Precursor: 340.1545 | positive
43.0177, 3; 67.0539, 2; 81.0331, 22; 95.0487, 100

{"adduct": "[M+H]+", "candidate_formulas": "C20H21NO4 (+0.5 ppm), C17H22FNO5 (-2.9 ppm), C15H21F4NO3 (+4.3 ppm); 23 CHNOPSFCl formulas within 5 ppm", "formula": "C20H21NO4", "precursor_ion": "C20H22NO4+", "smiles": "Cc1cccc(OCC(=O)N(Cc2ccco2)Cc2ccc(C)o2)c1", "instrument": "Orbitrap ID-X", "collision_energy": "60% (normalized)"}
